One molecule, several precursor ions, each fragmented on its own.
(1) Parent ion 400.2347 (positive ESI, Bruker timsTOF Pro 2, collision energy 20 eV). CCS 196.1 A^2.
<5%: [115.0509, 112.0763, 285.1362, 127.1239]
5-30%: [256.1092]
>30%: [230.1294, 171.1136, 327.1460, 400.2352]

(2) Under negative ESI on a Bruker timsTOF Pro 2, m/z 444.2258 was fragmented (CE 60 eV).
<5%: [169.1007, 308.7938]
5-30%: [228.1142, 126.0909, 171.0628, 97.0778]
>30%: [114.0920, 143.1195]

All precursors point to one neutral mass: 399.2274 from 400.2347 as [M+H]+, 399.2276 from 444.2258 as [M+HCOO]-.
FORMULA: C21H29N5O3
FRAGMENTS: from the [M+HCOO]- precursor, 228.1142 C13H14N3O-, 143.1195 C7H15N2O-, 126.0909 C7H12NO-, 114.0920 C6H12NO-, 97.0778 C5H9N2-
SMILES: CCC(C)NC(=O)CCNC(=O)N1CCC(c2nc(-c3ccccc3)no2)CC1
